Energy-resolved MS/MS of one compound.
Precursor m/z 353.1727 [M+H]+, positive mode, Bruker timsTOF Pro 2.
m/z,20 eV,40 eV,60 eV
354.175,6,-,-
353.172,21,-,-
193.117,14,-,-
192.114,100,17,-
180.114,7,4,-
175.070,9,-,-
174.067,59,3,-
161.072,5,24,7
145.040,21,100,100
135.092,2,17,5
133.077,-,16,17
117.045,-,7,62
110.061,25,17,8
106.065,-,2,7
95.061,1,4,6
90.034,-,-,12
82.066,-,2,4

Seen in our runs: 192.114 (C10H14N3O+) tops the low-energy scan, 145.040 (C8H5N2O+) tops the high-energy scan.
Q: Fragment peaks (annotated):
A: 192.114 C10H14N3O+; 174.067 C9H8N3O+; 161.072 C9H9N2O+; 145.040 C8H5N2O+; 135.092 C8H11N2+; 133.077 C8H9N2+; 117.045 C7H5N2+; 110.061 C6H8NO+
Q: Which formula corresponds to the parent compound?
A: C18H20N6O2
Q: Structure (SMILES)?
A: CN1C(=O)CC(CNC(=O)c2cccc3[nH]cnc23)C1c1cnn(C)c1
